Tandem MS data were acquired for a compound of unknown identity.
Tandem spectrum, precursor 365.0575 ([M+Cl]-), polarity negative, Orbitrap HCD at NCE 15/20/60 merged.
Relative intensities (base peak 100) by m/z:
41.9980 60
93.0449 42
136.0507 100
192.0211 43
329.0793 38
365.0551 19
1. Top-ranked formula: C16H15ClN4O2
2. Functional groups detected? lactam, urea, benzene ring, pyridine, aryl chloride
3. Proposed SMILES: O=C(Nc1cccnc1)NC1CC(=O)N(c2ccc(Cl)cc2)C1
